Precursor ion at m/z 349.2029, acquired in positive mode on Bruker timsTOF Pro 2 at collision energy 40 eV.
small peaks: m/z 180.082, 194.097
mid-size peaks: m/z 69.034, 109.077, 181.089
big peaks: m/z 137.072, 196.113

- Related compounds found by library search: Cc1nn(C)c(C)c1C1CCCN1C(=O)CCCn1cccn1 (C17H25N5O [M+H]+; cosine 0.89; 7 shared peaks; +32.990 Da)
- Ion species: [M+H]+
- Monoisotopic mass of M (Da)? 348.1950
- Assigned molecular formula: C21H24N4O
- Annotated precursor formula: C21H25N4O+
- Moieties: amide, benzene ring, pyridine, pyrazole
- Annotated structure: Cc1ccc(CC(NC(=O)CCCn2cccn2)c2ccccn2)cc1
